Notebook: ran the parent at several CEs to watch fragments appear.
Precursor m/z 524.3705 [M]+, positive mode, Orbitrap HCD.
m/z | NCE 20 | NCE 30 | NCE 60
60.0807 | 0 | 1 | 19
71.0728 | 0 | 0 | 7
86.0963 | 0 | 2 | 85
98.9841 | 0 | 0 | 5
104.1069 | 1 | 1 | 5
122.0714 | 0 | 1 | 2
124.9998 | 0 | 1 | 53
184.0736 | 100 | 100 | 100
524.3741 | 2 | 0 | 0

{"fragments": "184.0736 C5H15NO4P+; 124.9998 C2H6O4P+; 86.0963 C5H12N+; 60.0807 C3H10N+", "formula": "C26H55NO7P+", "class": "Glycerophosphocholines", "smiles": "CCCCCCCCCCCCCCCCOCC(COP(=O)(O)OCC[N+](C)(C)C)OC(C)=O", "name": "Platelet activating factor"}
